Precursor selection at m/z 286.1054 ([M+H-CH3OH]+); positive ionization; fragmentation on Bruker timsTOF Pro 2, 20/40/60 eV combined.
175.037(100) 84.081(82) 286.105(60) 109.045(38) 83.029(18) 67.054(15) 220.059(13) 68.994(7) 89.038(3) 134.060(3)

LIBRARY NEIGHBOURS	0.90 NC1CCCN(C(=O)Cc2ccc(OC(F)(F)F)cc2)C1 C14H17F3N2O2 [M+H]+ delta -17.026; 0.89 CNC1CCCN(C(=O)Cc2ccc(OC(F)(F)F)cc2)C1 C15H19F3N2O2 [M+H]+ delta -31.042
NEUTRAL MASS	317.1239
CANDIDATE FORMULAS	C15H18F3NO3 (+1.5 ppm), C9H20FN3O8 (+2.8 ppm), C13H23N3O2S2 (+3.7 ppm), C13H17F6NO (+9.2 ppm); 48 CHNOPSFCl formulas within 10 ppm
FORMULA	C15H18F3NO3
PRECURSOR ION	C14H15F3NO2+
SMILES	C1CC(NC(=O)Cc2cccc(OC(F)(F)F)c2)C1COC
NAME	N-[(1R,2S)-2-(methoxymethyl)cyclobutyl]-2-[3-(trifluoromethoxy)phenyl]acetamide
